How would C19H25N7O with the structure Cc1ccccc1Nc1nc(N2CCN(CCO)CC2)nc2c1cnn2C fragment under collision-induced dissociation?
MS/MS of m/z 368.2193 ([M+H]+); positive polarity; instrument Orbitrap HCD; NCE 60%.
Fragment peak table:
M/Z        rel_int    assignment
--------------------------------
44.0495    2          C2H6N+
70.0651    7          C4H8N+
88.0757    6          C4H10NO+
91.0543    4          C7H7+
114.0914   2          C6H12NO+
116.0496   4
149.0823   4
155.0605   3
194.0714   2
196.0872   4
211.0981   2
213.1138   3
238.1089   52         C13H12N5+
239.1293   4
279.1356   2          C15H15N6+
281.1511   100        C15H17N6+
307.1668   5          C17H19N6+
